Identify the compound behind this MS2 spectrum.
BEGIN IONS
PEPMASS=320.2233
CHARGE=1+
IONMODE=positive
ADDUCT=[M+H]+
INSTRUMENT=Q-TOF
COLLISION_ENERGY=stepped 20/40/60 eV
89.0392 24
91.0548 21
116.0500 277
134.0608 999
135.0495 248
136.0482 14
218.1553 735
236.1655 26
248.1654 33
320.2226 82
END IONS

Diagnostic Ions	91.0548 = benzyl/tropylium
Formula	C19H29NO3
Rdbe	6
Groups	amide; benzene ring
Smiles	CC(NC(=O)c1ccccc1COC1CCOCC1)C(C)(C)C
Name	N-(3,3-dimethylbutan-2-yl)-2-[(oxan-4-yloxy)methyl]benzamide
